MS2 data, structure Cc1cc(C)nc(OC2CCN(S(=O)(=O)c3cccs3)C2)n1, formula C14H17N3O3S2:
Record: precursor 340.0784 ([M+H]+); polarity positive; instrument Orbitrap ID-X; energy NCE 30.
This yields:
125.071:999[C6H9N2O+] 146.957:522[C4H3O2S2+] 216.015:515[C8H10NO2S2+] 230.031:33
